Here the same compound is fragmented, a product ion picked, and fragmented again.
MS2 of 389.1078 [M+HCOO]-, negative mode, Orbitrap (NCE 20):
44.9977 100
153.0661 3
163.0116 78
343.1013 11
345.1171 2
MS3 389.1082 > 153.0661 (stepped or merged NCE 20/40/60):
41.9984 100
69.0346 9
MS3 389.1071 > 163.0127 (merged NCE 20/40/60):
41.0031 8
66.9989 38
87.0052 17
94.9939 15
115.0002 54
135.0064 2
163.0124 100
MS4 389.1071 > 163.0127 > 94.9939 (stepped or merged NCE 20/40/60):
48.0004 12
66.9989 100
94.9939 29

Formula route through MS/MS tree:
C15H16F3N4O5- -(C8H7F3N2O3)-> C7H9N2O2-
C15H16F3N4O5- -(C10H14N2O4)-> C5H2F3N2O-
Write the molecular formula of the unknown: C14H15F3N4O3
Predicted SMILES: Cc1noc(C)c1CC(=O)NCCn1nc(C(F)(F)F)ccc1=O
